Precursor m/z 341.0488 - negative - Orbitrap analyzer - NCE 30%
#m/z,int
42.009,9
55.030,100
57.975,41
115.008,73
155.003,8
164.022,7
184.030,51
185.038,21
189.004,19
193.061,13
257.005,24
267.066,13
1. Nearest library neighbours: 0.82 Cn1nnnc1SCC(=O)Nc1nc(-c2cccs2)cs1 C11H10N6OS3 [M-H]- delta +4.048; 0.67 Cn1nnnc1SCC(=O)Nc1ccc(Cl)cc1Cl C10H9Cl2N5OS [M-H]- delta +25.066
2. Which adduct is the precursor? [M-H]-
3. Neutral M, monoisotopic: 342.0569
4. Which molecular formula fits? C11H14N6O3S2
5. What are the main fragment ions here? 257.005 C9H9N2O3S2-, 155.003 C4H3N4OS-, 115.008 C2H3N4S-, 57.975 CNS-
6. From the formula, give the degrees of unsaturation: 8
7. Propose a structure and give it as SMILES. CCOC(=O)c1sc(NC(=O)CSc2nnnn2C)nc1C
